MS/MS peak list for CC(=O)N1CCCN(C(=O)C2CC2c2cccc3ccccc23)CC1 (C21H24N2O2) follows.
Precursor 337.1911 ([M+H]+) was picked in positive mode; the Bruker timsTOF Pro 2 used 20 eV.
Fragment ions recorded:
large	195.081 143.119 337.192
medium	167.086 295.181 100.076
small	127.087 169.098 177.070 101.108 141.103
CCS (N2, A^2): 178.2
